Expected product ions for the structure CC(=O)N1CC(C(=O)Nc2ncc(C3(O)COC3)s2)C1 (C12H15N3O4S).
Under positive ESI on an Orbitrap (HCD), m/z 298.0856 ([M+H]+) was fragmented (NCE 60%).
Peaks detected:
BEGIN PEAKS
55.0179|0.08 C3H3O+
84.0444|0.15 C4H6NO+
85.0106|0.02
86.0059|0.02 C3H4NS+
113.0168|0.04 C4H5N2S+
143.0274|0.12 C5H7N2OS+
155.0273|1.00 C6H7N2OS+
169.0066|0.02 C6H5N2O2S+
173.0380|0.02 C6H9N2O2S+
209.0381|0.40 C9H9N2O2S+
END PEAKS
